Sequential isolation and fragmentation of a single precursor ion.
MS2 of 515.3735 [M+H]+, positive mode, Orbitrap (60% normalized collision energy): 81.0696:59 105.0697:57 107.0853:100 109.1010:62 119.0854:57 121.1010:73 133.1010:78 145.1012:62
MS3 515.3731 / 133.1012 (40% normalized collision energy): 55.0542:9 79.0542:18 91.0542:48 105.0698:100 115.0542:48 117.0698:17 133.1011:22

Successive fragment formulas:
C32H51O5+, minus C22H38O5 gives C10H13+
- what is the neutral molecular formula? C32H50O5
- Compound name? Alisol B 23-acetate
- Please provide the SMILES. OC1CC2=C(C(C)CC(OC(C)=O)C3OC3(C)C)CCC2(C)C2(C)CCC3C(C)(C)C(=O)CCC3(C)C12
- Where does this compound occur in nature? Alisma plantago-aquatica, Alisma lanceolatum
